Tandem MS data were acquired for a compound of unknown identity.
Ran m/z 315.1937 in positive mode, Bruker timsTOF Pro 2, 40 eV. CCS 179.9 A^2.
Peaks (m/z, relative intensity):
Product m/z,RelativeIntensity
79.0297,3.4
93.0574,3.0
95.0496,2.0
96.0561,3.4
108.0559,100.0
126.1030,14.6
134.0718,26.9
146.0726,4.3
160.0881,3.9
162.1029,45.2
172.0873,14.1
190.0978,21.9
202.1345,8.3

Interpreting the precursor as [M+H]+ gives M = 315.1937 - 1.0073, i.e. 314.1864 Da.
Tolerance 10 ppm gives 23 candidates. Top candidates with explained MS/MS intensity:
C18H25F3O +2.1 ppm, 92%
C16H22N6O +2.9 ppm, 100%
C20H26O3 -5.6 ppm, 97%
The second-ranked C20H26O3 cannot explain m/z 79.0297, whereas C16H22N6O assigns it as C4H3N2+.
Top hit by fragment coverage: C16H22N6O [+2.9 ppm, RDBE 9]
Going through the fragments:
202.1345 C12H16N3+, loss of C4H7N3O
190.0978 C10H12N3O+, loss of C6H11N3
172.0873 C10H10N3+, loss of C6H13N3O
162.1029 C9H12N3+, loss of C7H11N3O
134.0718 C7H8N3+, loss of C9H15N3O
126.1030 C6H12N3+, loss of C10H11N3O
108.0559 C5H6N3+, loss of C11H17N3O
Annotated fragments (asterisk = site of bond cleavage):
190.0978 *C(=O)C1CCN(c2cnccn2)CC1
162.1029 *C1CCN(c2cnccn2)CC1
126.1030 *Nc1cc(CCC)[nH]n1
Here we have N-(5-propyl-1H-pyrazol-3-yl)-1-(pyrazin-2-yl)piperidine-4-carboxamide, C16H22N6O, whose SMILES is CCCc1cc(NC(=O)C2CCN(c3cnccn3)CC2)n[nH]1.
